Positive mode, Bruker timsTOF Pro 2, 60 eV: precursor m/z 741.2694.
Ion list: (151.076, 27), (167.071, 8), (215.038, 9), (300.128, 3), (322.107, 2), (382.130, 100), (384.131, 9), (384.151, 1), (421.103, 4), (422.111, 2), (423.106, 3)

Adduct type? [2M+Na]+. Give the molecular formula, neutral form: C16H25NO6S. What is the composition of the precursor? C32H50N2NaO12S2+. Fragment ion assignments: 382.130 C16H25NNaO6S+, 215.038 C9H11O4S+, 151.076 C9H11O2+. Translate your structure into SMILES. CCCC(C)(NS(=O)(=O)c1cc(OC)c(OC)cc1C)C(=O)OC.
